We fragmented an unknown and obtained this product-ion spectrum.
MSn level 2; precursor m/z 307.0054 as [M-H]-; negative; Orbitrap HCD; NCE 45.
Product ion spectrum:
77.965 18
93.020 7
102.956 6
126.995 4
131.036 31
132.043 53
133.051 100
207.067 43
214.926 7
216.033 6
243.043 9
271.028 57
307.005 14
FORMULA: C12H9ClN4O2S
SMILES: O=S(=O)(Nc1cccn2ncnc12)c1ccccc1Cl
